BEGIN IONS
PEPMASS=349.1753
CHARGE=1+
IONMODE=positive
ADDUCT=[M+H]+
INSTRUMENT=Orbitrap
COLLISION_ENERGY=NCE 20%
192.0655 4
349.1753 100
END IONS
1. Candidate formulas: C18H24N2O5 (-1.4 ppm), C8H26Cl2N10O (+3.5 ppm), C17H27F2O3P (+4.1 ppm); 27 CHNOPSFCl formulas within 5 ppm
2. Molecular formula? C18H24N2O5
3. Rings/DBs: 8
4. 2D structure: CCOC(=O)C1CCCN(C(=O)c2c(OC)cc(=O)n3c2CCC3)C1
